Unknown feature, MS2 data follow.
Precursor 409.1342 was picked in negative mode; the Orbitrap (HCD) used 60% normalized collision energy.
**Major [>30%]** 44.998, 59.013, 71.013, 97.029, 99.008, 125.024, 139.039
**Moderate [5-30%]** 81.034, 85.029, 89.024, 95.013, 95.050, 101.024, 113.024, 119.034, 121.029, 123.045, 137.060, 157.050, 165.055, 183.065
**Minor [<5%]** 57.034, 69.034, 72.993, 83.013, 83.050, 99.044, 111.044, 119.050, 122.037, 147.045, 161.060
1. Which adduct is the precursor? [M+HCOO]-
2. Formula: C15H24O10
3. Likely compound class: Prenol lipids / Terpene glycosides
4. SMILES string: CC1(O)CC(O)C2(O)C=COC(OC3OC(CO)C(O)C(O)C3O)C12
5. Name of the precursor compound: Harpagide
6. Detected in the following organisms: Scrophularia ningpoensis, Harpagophytum procumbens and 72 more
